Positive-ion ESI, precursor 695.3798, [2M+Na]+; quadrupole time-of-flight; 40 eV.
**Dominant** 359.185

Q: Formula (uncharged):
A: C20H24N4O
